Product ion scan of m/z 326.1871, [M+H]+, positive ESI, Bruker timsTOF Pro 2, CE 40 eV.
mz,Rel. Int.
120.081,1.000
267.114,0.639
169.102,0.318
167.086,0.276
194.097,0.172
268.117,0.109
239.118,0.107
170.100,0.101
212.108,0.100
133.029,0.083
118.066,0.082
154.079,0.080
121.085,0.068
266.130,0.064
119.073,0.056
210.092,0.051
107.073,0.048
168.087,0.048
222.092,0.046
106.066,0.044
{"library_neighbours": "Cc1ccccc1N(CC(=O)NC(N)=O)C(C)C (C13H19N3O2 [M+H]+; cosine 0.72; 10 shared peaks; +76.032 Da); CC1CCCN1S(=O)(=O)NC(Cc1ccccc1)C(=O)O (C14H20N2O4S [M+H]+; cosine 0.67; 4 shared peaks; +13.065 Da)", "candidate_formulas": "C19H23N3O2 (+2.4 ppm), C16H27N3O2S (-7.9 ppm), C16H24F5N (-9.4 ppm), C12H28N3O5P (+9.7 ppm); 28 CHNOPSFCl formulas within 10 ppm", "formula": "C19H23N3O2", "fragments": "267.114 C16H15N2O2+, 239.118 C15H15N2O+, 133.029 C8H5O2+, 120.081 C8H10N+, 118.066 C8H8N+", "smiles": "CCCNC(=O)c1cccc(C(=O)NCCc2ccc(C)nc2)c1"}
